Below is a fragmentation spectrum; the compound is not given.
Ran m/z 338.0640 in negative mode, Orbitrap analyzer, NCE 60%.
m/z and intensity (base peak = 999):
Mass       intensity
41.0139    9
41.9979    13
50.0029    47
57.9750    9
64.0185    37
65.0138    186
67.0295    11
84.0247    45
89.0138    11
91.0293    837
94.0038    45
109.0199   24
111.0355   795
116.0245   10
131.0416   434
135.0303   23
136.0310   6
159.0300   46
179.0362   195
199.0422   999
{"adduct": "[M-H]-", "neutral_mass": "339.0714", "precursor_ion": "C12H10F2N7OS-", "fragments": "50.0029 C3N-", "formula": "C12H11F2N7OS", "rdbe": "10", "groups": "amide; pyrazole", "smiles": "Cn1cc(-c2nsc(NC(=O)c3ccn(CC(F)F)n3)n2)cn1"}
